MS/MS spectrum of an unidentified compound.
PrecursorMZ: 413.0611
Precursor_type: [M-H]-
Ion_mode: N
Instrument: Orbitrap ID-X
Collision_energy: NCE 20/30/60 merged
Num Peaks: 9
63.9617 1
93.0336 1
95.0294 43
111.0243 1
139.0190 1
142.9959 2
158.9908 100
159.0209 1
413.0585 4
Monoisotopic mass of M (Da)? 414.0686. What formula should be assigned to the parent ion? C20H14FN2O5S-. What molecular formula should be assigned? C20H15FN2O5S. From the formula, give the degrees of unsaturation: 14. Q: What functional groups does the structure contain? sulfone, methoxy, aniline nitrogen, benzene ring, furan, aryl fluoride. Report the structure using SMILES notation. COc1ccc(Nc2oc(-c3ccco3)nc2S(=O)(=O)c2ccc(F)cc2)cc1.
